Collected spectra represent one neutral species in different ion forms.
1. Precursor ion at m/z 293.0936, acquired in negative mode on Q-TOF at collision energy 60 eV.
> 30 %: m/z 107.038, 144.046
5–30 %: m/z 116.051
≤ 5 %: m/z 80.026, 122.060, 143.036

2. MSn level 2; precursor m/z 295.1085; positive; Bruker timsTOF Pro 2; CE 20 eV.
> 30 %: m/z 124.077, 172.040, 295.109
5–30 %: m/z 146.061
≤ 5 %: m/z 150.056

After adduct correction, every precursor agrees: 294.1009 from 293.0936 as [M-H]-, 294.1012 from 295.1085 as [M+H]+.
Neutral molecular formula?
C17H14N2O3
For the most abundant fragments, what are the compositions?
from the [M-H]- precursor, 144.046 C9H6NO-, 116.051 C8H6N-, 107.038 C6H5NO-
Putative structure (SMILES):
COc1cccc(NC(=O)c2c[nH]c(=O)c3ccccc23)c1
